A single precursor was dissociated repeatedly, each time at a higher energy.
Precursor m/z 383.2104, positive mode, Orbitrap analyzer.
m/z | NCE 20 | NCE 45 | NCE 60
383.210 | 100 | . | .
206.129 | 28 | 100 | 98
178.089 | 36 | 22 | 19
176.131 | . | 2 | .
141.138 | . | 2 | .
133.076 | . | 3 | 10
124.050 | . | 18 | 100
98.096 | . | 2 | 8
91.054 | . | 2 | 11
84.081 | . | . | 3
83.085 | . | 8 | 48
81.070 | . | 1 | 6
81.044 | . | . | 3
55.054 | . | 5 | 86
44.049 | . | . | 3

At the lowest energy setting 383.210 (C18H31N4O3S+) is the base peak; at the highest, 124.050 (C5H6N3O+) is.
{"adduct": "[M+H]+", "formula": "C18H30N4O3S", "smiles": "C1CC(CS(C)(=O)=O)CN(C(=O)Nc2cn(C)nc2C2CCCCC2)C1"}
